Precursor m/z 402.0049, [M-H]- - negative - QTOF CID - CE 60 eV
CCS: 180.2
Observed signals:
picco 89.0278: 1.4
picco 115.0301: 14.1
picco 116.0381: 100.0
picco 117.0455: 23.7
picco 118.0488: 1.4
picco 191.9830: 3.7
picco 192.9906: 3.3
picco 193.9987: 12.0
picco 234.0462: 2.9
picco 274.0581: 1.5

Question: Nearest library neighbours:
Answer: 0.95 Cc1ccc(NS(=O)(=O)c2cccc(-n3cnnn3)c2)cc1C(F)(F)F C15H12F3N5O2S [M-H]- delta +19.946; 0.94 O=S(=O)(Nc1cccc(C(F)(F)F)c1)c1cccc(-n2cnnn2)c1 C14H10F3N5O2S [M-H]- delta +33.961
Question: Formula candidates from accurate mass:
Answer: C14H9ClF3N5O2S (+1.0 ppm), C11H12F2NO11P (+1.4 ppm), C22H4F3NO4 (+7.3 ppm); 224 CHNOPSFCl formulas within 10 ppm
Question: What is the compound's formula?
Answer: C14H9ClF3N5O2S
Question: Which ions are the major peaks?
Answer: 193.9987 C7H4ClF3N-, 191.9830 C7H2ClF3N-
Question: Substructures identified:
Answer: aniline nitrogen; sulfonamide; benzene ring; trifluoromethyl; aryl chloride
Question: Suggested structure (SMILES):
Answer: O=S(=O)(Nc1ccc(Cl)c(C(F)(F)F)c1)c1cccc(-n2cnnn2)c1
